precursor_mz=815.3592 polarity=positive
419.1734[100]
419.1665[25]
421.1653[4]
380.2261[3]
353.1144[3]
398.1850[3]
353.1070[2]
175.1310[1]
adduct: [2M+Na]+
formula: C18H28N4O4S
instrument: Bruker timsTOF Pro 2
collision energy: 40 eV
ccs: 274.2
